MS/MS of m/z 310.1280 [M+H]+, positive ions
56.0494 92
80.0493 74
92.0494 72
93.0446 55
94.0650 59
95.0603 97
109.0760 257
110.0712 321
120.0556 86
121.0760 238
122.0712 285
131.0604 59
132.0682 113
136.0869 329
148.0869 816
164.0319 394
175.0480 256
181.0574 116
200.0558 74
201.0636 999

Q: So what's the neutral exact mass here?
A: 309.1201
Q: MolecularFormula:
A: C14H14F3N5
Q: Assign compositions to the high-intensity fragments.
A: 201.0636 C9H8F3N2+; 148.0869 C8H10N3+; 136.0869 C7H10N3+
Q: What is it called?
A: 6-methyl-N-{1-[4-(trifluoromethyl)pyridin-2-yl]azetidin-3-yl}pyrimidin-4-amine
Q: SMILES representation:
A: Cc1cc(NC2CN(c3cc(C(F)(F)F)ccn3)C2)ncn1
Q: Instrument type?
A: Orbitrap ID-X
Q: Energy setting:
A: NCE 60
